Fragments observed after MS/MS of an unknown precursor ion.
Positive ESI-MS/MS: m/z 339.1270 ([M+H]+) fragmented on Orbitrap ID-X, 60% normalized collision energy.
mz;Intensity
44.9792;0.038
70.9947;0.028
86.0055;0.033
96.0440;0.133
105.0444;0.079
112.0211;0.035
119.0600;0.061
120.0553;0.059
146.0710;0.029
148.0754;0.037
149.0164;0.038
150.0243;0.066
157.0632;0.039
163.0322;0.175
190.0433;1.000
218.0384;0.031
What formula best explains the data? C18H18N4OS. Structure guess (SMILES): CCc1ccccc1NC(=O)Cc1csc(Nc2ccccn2)n1.
